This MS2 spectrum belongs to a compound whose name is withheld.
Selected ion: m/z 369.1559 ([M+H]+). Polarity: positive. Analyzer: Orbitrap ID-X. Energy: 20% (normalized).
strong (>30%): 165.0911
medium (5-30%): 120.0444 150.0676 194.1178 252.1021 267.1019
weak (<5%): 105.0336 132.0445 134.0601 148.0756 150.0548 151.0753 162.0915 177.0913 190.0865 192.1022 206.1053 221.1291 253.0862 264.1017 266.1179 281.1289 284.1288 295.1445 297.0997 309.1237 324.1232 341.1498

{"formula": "C19H20N4O4", "smiles": "COc1ccc(CCNC(=O)Cn2nnc3ccccc3c2=O)cc1OC"}
